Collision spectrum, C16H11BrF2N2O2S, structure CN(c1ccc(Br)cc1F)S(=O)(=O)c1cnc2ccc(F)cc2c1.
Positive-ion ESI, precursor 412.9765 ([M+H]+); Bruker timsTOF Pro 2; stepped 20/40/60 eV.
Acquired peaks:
| m/z | rel. int. | ion |
|---|---|---|
| 147.049 | 100 |  |
| 412.978 | 38 | C16H12BrF2N2O2S+ |
| 202.974 | 22 |  |
| 212.018 | 14 | C9H7FNO2S+ |
| 201.967 | 12 |  |
| 164.051 | 6 |  |
| 120.037 | 5 |  |
| 195.015 | 3 |  |
| 136.057 | 3 |  |
| 146.041 | 3 | C9H5FN+ |
